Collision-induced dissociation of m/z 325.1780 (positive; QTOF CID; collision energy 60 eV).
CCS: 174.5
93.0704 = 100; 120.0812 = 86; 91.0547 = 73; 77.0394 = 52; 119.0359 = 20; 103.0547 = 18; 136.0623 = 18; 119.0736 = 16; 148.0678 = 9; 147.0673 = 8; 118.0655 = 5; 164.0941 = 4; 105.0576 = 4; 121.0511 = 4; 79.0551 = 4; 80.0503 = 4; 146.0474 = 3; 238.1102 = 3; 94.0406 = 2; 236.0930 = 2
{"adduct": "[M+H]+", "formula": "C17H20N6O", "fragments": "120.0812 C8H10N+, 93.0704 C7H9+, 91.0547 C7H7+", "diagnostic_ions": "136.0623 = protonated adenine, 91.0547 = benzyl/tropylium, 77.0394 = phenyl", "groups": "amide, benzene ring, imidazole, pyrimidine", "smiles": "CCn1cnc2c(NCc3ccc(CNC(C)=O)cc3)ncnc21"}
